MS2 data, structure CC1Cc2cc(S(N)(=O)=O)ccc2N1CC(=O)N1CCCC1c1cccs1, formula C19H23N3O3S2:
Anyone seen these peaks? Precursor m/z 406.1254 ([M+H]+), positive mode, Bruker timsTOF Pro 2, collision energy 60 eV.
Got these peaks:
Major, >30%: 130.0657 [C9H8N+], 144.0814 [C10H10N+], 145.0890 [C10H11N+], 225.0699 | Moderate, 5-30%: 117.0578, 209.0381 [C9H9N2O2S+] | Minor, <5%: 97.0108 [C5H5S+], 129.0582 [C9H7N+], 137.0427 [C8H9S+], 143.0736 [C10H9N+], 160.0767, 227.0680
CCS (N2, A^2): 195.0
